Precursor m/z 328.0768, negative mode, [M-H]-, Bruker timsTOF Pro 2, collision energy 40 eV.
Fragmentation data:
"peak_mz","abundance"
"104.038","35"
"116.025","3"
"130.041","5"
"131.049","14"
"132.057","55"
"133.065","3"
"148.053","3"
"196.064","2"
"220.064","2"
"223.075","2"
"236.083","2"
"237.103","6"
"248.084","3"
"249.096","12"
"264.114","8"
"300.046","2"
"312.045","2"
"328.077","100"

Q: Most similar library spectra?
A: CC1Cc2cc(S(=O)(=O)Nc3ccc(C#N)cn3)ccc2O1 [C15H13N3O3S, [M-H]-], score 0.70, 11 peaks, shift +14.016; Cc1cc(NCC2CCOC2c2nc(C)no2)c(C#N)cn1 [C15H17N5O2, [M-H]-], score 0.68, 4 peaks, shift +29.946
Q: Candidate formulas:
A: C8H17ClFN7O2S (+1.1 ppm), C16H15N3O3S (+2.0 ppm), C14H12FN7S (-5.5 ppm), C13H19N3O3S2 (-8.2 ppm), C13H16F5NOS (-9.7 ppm); 71 CHNOPSFCl formulas within 10 ppm
Q: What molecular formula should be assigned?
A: C16H15N3O3S
Q: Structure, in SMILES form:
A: Cc1cc(C#N)cc(NS(=O)(=O)c2ccc3c(c2)CC(C)O3)n1
